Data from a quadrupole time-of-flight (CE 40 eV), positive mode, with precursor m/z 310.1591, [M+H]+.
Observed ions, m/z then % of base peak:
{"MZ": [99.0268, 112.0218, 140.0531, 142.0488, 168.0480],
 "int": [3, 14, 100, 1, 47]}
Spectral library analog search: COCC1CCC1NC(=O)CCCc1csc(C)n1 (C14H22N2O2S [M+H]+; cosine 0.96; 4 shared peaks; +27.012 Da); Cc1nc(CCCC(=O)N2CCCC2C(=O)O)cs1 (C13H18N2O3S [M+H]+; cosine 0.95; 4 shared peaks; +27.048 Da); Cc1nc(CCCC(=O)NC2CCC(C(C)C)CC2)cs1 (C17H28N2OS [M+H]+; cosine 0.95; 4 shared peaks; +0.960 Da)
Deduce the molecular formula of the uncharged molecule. C15H23N3O2S
Deduced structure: CCN1CCCN(C(=O)CCCc2csc(C)n2)CC1=O
